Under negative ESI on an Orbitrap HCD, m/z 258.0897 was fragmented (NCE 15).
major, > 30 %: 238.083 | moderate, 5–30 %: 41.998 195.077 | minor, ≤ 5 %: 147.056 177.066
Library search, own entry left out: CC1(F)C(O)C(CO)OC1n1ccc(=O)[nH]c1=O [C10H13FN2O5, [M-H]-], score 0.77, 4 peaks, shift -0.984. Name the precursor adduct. [M-H]-. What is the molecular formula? C10H14FN3O4. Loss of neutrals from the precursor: FH (hydrogen fluoride) to 238.083. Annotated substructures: alcohol, pyrimidine. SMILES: n1c(N)ccn(C2OC(CO)C(O)C2(C)F)c1=O.
